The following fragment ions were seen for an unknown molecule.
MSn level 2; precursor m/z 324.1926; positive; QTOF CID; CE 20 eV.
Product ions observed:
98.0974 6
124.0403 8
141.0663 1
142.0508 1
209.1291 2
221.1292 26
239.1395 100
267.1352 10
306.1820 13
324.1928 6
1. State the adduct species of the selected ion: [M+H]+
2. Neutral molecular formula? C16H25N3O4
3. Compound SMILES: CCCCC(NC(=O)c1nc(C)oc1C)C(O)C(=O)NC1CC1
4. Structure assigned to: N-cyclopropyl-3-[(2,5-dimethyl-1,3-oxazol-4-yl)formamido]-2-hydroxyheptanamide
